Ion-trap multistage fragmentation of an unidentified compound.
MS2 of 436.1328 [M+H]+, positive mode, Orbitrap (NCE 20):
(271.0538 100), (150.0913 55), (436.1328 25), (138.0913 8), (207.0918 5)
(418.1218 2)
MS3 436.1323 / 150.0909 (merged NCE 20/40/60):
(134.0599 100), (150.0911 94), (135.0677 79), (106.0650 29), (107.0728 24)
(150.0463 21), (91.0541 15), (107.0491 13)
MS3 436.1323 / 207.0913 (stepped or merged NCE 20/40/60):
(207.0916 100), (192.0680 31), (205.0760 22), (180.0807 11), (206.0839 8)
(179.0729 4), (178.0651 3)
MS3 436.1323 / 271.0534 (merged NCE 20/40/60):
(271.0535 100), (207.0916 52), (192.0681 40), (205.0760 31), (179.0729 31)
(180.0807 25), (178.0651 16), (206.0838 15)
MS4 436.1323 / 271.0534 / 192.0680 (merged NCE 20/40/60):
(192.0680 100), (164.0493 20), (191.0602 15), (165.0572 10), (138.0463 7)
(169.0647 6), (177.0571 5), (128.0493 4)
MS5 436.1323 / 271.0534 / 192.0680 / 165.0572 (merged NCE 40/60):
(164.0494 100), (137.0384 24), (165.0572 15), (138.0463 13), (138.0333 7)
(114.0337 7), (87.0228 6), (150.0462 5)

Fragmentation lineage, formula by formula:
C23H22N3O4S+, minus C14H10N2O3S gives C9H12NO+
C23H22N3O4S+, minus C9H11NO4S gives C14H11N2+
C23H22N3O4S+, minus C9H11NO2 gives C14H11N2O2S+, minus CH3O2S gives C13H8N2+, minus CHN gives C12H7N+
Question: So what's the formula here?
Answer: C23H21N3O4S
Question: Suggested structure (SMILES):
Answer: COc1ccc(C)cc1NC(=O)CN1N=C(c2ccccc2)c2ccccc2S1(=O)=O
